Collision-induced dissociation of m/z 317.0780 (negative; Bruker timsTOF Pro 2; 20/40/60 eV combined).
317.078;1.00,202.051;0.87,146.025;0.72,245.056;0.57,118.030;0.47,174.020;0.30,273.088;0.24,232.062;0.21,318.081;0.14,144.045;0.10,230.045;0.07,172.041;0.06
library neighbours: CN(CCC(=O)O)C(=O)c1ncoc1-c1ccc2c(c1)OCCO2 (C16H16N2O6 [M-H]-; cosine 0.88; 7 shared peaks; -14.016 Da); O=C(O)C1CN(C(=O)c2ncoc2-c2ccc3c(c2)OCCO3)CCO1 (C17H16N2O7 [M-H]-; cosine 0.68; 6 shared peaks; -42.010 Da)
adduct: [M-H]-
candidate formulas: C15H14N2O6 (+0.3 ppm), C18H13F3O2 (-4.7 ppm), C10H15ClF4N4O (-5.6 ppm), C10H16Cl2N8 (-7.0 ppm), C9H12F2N8OS (+9.4 ppm); 75 CHNOPSFCl formulas within 10 ppm
formula: C15H14N2O6
fragments: 273.088 C14H13N2O4-; 245.056 C12H9N2O4-; 202.051 C11H8NO3-; 174.020 C9H4NO3-; 146.025 C8H4NO2-
neutral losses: CO2 (carbon dioxide) to 273.088
name: (2R)-2-{[5-(2,3-dihydro-1,4-benzodioxin-6-yl)-1,3-oxazol-4-yl]formamido}propanoic acid
smiles: CC(NC(=O)c1ncoc1-c1ccc2c(c1)OCCO2)C(=O)O
